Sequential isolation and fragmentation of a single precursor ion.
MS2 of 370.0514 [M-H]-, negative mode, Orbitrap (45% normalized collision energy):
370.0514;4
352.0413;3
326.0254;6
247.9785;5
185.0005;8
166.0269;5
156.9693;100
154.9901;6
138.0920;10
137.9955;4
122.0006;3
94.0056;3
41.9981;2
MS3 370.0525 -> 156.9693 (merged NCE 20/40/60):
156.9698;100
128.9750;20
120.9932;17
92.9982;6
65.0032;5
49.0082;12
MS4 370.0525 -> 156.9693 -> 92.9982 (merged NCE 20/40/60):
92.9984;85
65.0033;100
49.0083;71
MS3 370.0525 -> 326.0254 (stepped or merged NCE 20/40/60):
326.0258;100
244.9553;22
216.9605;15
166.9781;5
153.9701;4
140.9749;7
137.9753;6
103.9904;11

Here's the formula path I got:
C16H17ClNO5S- -(C2H4O)-> C14H13ClNO4S-
Best-fit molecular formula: C16H18ClNO5S. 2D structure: O=C(CC1CCC2CC12)NS(=O)(=O)c1cc2c(cc1Cl)OCCO2.
